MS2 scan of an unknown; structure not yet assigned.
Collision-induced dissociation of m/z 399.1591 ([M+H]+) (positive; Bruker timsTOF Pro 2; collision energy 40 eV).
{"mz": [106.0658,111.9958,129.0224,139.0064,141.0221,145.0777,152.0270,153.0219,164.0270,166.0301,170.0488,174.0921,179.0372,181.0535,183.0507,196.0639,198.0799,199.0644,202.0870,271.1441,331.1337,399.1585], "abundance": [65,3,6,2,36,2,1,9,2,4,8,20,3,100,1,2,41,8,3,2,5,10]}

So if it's [M+H]+, the molecule itself is 399.1591 - 1.0073 = 398.1518 Da.
Mass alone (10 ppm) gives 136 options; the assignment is C21H23ClN4O2, error +2.2 ppm, RDBE 12.
Product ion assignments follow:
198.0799 C9H13ClN3+, loss of C12H11NO2
181.0535 C9H10ClN2+, loss of C12H14N2O2
174.0921 C11H12NO+, loss of C10H12ClN3O
141.0221 C6H6ClN2+, loss of C15H18N2O2
106.0658 C7H8N+, loss of C14H16ClN3O2
Taken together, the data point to O=C(Cc1ccc(NC(=O)C2CC2)cc1)NC1CCN(c2ncccc2Cl)C1 (C21H23ClN4O2).
